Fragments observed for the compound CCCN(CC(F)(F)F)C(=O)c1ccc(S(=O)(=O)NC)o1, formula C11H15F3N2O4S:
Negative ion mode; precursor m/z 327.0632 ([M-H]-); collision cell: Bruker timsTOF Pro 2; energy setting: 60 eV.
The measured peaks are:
mz 87.012 intensity 0.24 | mz 89.999 intensity 1.00 | mz 91.007 intensity 0.33 | mz 92.014 intensity 0.45 | mz 103.007 intensity 0.55 | mz 123.014 intensity 0.87 | mz 145.004 intensity 0.58 | mz 151.008 intensity 0.57
